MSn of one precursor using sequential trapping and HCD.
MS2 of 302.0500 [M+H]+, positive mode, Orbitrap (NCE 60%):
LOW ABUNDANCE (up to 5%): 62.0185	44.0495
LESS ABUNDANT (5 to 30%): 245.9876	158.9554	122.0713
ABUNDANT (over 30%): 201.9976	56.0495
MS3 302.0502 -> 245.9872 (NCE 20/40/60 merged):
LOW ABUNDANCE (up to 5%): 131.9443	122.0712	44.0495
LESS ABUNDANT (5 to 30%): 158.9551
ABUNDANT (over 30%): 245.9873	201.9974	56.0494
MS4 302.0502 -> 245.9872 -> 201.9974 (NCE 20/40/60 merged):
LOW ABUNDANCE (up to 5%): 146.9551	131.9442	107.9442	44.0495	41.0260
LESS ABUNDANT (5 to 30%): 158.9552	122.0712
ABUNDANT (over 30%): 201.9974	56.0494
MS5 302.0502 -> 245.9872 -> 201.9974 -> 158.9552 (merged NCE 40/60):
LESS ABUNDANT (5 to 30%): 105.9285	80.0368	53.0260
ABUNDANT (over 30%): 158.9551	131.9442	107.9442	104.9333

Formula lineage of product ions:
C11H17BrN3O2+ -(C4H8)-> C7H9BrN3O2+ -(CO2)-> C6H9BrN3+ -(C2H5N)-> C4H4BrN2+
formula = C11H16BrN3O2
smiles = CC(C)(C)OC(=O)N1CCn2c(Br)cnc2C1
